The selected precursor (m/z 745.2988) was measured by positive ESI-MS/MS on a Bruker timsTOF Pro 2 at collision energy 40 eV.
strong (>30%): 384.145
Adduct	[2M+Na]+
Formula	C17H20FN5O3
